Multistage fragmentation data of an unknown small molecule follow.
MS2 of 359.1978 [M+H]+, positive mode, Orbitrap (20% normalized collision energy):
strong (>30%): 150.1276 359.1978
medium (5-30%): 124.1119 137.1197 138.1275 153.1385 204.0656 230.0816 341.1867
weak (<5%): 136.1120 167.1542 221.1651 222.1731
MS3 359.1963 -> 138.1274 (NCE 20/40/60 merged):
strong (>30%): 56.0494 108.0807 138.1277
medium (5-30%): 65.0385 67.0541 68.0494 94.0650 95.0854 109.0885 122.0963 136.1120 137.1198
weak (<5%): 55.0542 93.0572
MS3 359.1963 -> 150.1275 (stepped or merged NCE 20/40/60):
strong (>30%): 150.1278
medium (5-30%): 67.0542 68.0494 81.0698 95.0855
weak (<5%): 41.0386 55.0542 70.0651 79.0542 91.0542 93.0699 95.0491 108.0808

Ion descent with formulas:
C20H27N2O4+ -(C11H11NO4)-> C9H16N+
C20H27N2O4+ -(C10H11NO4)-> C10H16N+
{"formula": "C20H26N2O4", "smiles": "O1COc2ccc(OC(C)C(=O)N3CC(N4CC5CCCC5C4)C3)cc21"}
